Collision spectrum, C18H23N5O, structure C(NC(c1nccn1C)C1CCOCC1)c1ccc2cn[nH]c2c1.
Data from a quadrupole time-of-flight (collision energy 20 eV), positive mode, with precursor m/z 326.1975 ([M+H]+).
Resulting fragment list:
83.061 17 C4H7N2+
131.061 4 C8H7N2+
149.108 10 C9H13N2+
161.108 4 C10H13N2+
179.119 100 C10H15N2O+
244.145 10 C14H18N3O+
326.198 7 C18H24N5O+
CCS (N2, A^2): 176.6
